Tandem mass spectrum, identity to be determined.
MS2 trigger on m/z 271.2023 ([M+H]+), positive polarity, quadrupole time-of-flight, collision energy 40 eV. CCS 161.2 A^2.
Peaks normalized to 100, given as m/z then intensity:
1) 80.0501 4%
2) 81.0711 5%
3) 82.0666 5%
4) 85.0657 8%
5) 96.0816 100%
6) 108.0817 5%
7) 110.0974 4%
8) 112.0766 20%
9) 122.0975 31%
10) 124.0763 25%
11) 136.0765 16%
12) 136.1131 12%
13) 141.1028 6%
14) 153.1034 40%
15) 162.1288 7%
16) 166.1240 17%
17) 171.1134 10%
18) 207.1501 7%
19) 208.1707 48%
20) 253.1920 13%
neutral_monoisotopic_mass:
270.1943
Any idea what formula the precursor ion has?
C14H27N2O3+
Top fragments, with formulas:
208.1707 C13H22NO+, 166.1240 C10H16NO+, 153.1034 C8H13N2O+, 136.0765 C8H10NO+, 124.0763 C7H10NO+, 122.0975 C8H12N+, 112.0766 C6H10NO+, 96.0816 C6H10N+
Annotate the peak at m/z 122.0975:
C8H12N+
The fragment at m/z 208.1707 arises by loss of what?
CH5NO2
Best-fit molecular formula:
C14H26N2O3
Total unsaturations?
3
Notes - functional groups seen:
amide; alcohol; tertiary amine; piperidine
Structure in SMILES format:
CCOC1CC(CN2CCCC(O)(CC(N)=O)C2)C1
Name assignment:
2-{1-[(3-ethoxycyclobutyl)methyl]-3-hydroxypiperidin-3-yl}acetamide
